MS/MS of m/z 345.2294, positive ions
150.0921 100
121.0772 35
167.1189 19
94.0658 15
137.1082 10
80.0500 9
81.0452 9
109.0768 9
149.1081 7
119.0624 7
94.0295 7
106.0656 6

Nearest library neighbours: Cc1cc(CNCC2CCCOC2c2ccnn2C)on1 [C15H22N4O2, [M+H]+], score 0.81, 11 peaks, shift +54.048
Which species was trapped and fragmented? [M+H]+
Formula: C19H28N4O2
Fragment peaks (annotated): 167.1189 C9H15N2O+; 150.0921 C9H12NO+; 137.1082 C8H13N2+; 121.0772 C7H9N2+; 94.0658 C6H8N+
Which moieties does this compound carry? amide; pyrazole
What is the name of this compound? N-{[(2R,3S)-2-(1-ethyl-1H-pyrazol-5-yl)oxolan-3-yl]methyl}-4-(2-methylpropyl)-1H-pyrrole-2-carboxamide
Which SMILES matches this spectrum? c1cc(C2OCCC2CNC(=O)c2cc(CC(C)C)c[nH]2)n(CC)n1
Instrument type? Bruker timsTOF Pro 2
Which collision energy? 60 eV
CCS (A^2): 189.0
